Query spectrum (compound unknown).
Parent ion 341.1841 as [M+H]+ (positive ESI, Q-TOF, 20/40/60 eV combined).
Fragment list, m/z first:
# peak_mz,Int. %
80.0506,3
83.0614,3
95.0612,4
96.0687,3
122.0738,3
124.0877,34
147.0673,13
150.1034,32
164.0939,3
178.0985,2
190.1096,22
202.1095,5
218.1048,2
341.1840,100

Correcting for [M+H]+, the parent compound comes out at 341.1841 - 1.0073 = 340.1768 Da.
With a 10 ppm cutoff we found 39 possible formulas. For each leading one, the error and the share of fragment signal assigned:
C13H21FN8O2 -1.0 ppm, 100%
C16H20N8O +2.4 ppm, 100%
C20H24N2O3 -5.5 ppm, 100%
C15H24N4O5 +6.3 ppm, 100%
Coverage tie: C16H20N8O and C20H24N2O3. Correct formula C16H20N8O, mass error +2.4 ppm, RDBE 11.
Observed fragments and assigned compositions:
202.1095 C10H12N5+, loss of C6H9N3O
190.1096 C9H12N5+, loss of C7H9N3O
150.1034 C8H12N3+, loss of C8H9N5O
147.0673 C7H7N4+, loss of C9H14N4O
124.0877 C6H10N3+, loss of C10H11N5O
95.0612 C5H7N2+, loss of C11H14N6O
80.0506 C5H6N+, loss of C11H15N7O
Annotated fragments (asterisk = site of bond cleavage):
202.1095 *CCC(*)Nc1nc(C)nc2c1cnn2C
190.1096 *CC(*)Nc1nc(C)nc2c1cnn2C
147.0673 *c1nc(C)nc2c1cnn2C
124.0877 *CN(*)c1cc(C)nn1C
Identified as Cc1cc(N2CCC(Nc3nc(C)nc4c3cnn4C)C2=O)n(C)n1 (molecular formula C16H20N8O).
